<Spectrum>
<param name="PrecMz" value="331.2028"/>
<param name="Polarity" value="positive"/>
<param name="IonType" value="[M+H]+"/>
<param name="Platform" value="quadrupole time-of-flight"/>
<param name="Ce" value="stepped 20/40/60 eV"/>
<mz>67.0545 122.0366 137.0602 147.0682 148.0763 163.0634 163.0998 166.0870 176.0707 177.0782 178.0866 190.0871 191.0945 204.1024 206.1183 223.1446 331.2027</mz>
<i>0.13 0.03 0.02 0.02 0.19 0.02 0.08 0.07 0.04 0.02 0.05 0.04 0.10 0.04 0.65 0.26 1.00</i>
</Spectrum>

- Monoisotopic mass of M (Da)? 330.1943
- What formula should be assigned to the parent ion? C19H27N2O3+
- Propose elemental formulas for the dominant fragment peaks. 223.1446 C12H19N2O2+, 206.1183 C12H16NO2+, 148.0763 C9H10NO+
- Which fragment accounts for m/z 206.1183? C12H16NO2+
- The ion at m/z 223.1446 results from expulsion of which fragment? C7H8O
- State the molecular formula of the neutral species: C19H26N2O3
- Unsaturation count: 8
- Substructures: amide; methoxy; aniline nitrogen; benzene ring; pyrrolidine
- Translate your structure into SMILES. COc1cc(OC)cc(N2CCC(NC(=O)CC3C=CCC3)C2)c1
